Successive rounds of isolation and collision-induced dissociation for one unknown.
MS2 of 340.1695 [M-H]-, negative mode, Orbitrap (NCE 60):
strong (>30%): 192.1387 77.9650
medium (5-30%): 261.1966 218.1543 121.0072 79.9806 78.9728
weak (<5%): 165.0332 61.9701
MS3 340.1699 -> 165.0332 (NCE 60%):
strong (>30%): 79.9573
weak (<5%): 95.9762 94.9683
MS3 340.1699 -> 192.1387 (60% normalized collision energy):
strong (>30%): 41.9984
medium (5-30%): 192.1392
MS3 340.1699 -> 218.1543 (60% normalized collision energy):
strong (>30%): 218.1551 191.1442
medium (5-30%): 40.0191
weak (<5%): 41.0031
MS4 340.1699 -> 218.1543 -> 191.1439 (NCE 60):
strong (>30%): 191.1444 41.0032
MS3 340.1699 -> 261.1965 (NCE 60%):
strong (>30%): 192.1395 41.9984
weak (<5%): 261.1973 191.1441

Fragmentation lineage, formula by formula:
C16H26N3O3S- -(C4H8N2O2S)-> C12H18NO-
C16H26N3O3S- -(C2H6N2O2S)-> C14H20NO- -(CHN)-> C13H19O-
C16H26N3O3S- -(HNO2S)-> C16H25N2O-
formula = C16H27N3O3S
smiles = CC12CC3CC(C1)CC(C(=O)N1CCN(S(N)(=O)=O)CC1)(C3)C2
